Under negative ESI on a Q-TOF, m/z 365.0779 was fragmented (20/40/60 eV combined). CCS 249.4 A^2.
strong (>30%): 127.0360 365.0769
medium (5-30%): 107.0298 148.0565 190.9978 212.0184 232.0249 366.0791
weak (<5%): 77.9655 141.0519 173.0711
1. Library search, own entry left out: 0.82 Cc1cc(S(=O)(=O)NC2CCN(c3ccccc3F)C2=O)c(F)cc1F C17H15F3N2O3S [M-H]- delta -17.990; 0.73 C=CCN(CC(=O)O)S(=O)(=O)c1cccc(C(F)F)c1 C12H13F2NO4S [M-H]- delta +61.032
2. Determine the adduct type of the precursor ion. [M-H]-
3. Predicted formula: C17H16F2N2O3S
4. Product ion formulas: 232.0249 C9H8F2NO2S-; 212.0184 C9H7FNO2S-; 190.9978 C7H5F2O2S-; 127.0360 C7H5F2-; 107.0298 C7H4F-
5. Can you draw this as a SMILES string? Cc1cc(F)c(S(=O)(=O)NC2CCN(c3ccccc3)C2=O)cc1F
